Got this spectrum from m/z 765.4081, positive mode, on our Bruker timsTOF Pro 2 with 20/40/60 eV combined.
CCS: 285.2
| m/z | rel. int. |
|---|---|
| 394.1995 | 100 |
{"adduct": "[2M+Na]+", "formula": "C22H29NO4", "fragments": "394.1995 C22H29NNaO4+"}
